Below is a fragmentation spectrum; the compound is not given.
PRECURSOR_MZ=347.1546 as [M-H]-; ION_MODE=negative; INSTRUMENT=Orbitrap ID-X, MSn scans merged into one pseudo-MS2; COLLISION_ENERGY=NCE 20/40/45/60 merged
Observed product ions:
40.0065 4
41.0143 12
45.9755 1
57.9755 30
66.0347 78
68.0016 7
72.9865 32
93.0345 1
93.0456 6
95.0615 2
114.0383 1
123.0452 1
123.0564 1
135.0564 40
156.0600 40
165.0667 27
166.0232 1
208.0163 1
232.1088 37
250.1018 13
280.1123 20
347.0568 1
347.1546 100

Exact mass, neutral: 348.1620. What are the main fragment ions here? 156.0600 C6H10N3S-, 135.0564 C7H7N2O-, 66.0347 C4H4N-. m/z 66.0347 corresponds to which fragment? C4H4N-. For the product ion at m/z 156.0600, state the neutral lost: C11H13NO2. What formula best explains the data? C17H24N4O2S. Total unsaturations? 8. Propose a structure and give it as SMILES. CC(C)Cc1nnc(NC(=O)CC2(n3cccc3)CCOCC2)s1. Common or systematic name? EiM08-38804.
